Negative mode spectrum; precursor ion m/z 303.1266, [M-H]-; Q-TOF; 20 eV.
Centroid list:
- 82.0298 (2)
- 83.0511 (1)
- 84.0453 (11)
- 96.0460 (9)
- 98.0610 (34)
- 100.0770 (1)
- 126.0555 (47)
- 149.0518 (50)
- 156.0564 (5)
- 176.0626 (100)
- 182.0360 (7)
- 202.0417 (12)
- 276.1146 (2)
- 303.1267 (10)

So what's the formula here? C15H17FN4O2
Functional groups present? alcohol; urea; benzene ring; pyrazole; aryl fluoride
Title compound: 1-[1-(2-fluorophenyl)-1H-pyrazol-4-yl]-3-[(3-hydroxycyclobutyl)methyl]urea
Inferred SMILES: O=C(NCC1CC(O)C1)Nc1cnn(-c2ccccc2F)c1
